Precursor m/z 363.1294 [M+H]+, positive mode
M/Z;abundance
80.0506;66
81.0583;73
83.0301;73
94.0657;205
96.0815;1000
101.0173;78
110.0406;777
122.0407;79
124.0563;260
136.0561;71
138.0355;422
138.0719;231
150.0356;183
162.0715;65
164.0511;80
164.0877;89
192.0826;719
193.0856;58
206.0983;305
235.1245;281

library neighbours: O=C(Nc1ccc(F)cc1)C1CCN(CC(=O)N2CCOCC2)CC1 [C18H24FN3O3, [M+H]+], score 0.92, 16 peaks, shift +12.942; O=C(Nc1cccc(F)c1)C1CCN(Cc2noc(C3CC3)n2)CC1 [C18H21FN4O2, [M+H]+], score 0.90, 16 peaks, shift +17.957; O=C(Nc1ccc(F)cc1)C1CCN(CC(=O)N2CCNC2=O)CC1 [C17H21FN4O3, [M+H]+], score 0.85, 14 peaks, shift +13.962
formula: C17H19FN4O2S
precursor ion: C17H20FN4O2S+
rdbe: 10
groups: amide; tertiary amine; benzene ring; piperidine; thiazole; aryl fluoride
smiles: O=C(CN1CCC(C(=O)Nc2ccc(F)cc2)CC1)Nc1nccs1
instrument: Bruker timsTOF Pro 2
collision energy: 60 eV
ccs: 183.1
